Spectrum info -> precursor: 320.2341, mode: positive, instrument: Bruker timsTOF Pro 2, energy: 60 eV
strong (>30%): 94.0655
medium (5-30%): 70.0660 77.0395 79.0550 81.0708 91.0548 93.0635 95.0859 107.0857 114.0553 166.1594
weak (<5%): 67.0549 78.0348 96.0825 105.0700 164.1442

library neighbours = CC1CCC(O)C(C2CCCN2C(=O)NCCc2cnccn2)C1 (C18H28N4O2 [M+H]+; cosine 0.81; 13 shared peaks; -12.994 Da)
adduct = [M+H]+
neutral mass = 319.2260
formula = C18H29N3O2
diagnostic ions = 70.0660 = pyrrolinium (proline/pyrrolidine immonium)
groups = alcohol; urea; pyrrolidine
smiles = CC1CCC(O)C(C2CCCN2C(=O)NCc2cccn2C)C1
